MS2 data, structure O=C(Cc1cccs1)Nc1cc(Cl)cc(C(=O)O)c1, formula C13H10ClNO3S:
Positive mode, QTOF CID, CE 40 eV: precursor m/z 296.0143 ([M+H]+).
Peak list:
strong (>30%): 97.012 [C5H5S+] 99.027 [C5H7S+]
medium (5-30%): 93.058 [C6H7N+] 99.001 126.011 [C6H5ClN+] 154.990 [C7H4ClO2+] 170.001 [C7H5ClNO2+] 179.986 [C8H3ClNO2+]
Collision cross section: 169.8
